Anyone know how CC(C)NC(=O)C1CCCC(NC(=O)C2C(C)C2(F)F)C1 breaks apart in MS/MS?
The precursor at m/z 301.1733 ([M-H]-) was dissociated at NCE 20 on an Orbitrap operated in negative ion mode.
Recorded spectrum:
m/z,I(rel) (%)
124.0762,100
176.1074,73
194.1181,16
233.1650,20
253.1715,31
261.1601,72
281.1663,31
301.1727,48
